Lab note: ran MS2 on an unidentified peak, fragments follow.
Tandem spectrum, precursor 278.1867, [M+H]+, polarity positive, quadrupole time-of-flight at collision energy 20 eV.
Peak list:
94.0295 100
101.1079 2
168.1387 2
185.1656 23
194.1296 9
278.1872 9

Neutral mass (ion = [M+H]+): 278.1867 - 1.0073 = 277.1794 Da.
Formula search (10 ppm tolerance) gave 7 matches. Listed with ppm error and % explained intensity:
C15H23N3O2 +1.4 ppm, 100%
C12H24FN3O3 -2.7 ppm, 20%
C10H24ClN7 +4.5 ppm, 82%
C8H20FN9O +7.0 ppm, 8%
Given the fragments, C15H23N3O2 is the most plausible formula (+1.4 ppm; RDBE 6).
Key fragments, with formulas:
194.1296 C10H16N3O+, loss of C5H8O
185.1656 C10H21N2O+, loss of C5H3NO
94.0295 C5H4NO+, loss of C10H20N2O
Bond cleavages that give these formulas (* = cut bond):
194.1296 *N1CCC(NC(=O)c2cc[nH]c2)CC1
185.1656 *NC1CCN(C(=O)CC(C)C)CC1
94.0295 *C(=O)c1cc[nH]c1
Top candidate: N-[1-(3-methylbutanoyl)piperidin-4-yl]-1H-pyrrole-3-carboxamide, C15H23N3O2, SMILES CC(C)CC(=O)N1CCC(NC(=O)c2cc[nH]c2)CC1
